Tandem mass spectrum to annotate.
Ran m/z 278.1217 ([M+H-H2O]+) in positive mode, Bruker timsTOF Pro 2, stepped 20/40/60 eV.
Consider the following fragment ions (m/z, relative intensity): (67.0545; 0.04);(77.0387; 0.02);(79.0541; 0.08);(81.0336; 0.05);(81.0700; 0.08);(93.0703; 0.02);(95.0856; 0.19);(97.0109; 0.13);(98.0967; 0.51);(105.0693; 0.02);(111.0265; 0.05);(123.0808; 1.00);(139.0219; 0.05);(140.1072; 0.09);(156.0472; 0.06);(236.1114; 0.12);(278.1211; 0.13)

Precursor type [M+H-H2O]+; M(neutral) = 278.1217 + 17.0033 = 295.1250 Da.
20 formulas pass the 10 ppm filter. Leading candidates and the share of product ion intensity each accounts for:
C12H22FNO4S -1.3 ppm, 100%
C15H21NO3S +2.6 ppm, 100%
C9H22N5O2PS +6.1 ppm, 100%
C8H18FN7O2S +7.8 ppm, 100%
Tied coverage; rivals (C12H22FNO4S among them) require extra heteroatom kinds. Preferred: C15H21NO3S, +2.6 ppm, RDBE 6.
Main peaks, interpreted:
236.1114 C13H18NOS+, loss of C2H2O
156.0472 C7H10NOS+, loss of C8H10O
140.1072 C8H14NO+, loss of C7H6OS
123.0808 C8H11O+, loss of C7H9NOS
98.0967 C6H12N+, loss of C9H8O2S
97.0109 C5H5S+, loss of C10H15NO2
95.0856 C7H11+, loss of C8H9NO2S
81.0700 C6H9+, loss of C9H11NO2S
79.0541 C6H7+, loss of C9H13NO2S
In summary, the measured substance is O=C(O)CC1(NC(=O)CCc2ccsc2)CCCCC1, of composition C15H21NO3S.
